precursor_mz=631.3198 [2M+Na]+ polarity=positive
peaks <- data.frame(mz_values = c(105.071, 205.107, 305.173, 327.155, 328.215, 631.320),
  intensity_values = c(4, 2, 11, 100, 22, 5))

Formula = C14H20N6O2
Rdbe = 8
Smiles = CCc1cc(C(=O)N2CC(OC)CC2c2nc(C)n[nH]2)[nH]n1
Instrument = Bruker timsTOF Pro 2
Collision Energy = stepped 20/40/60 eV
Ccs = 252.9
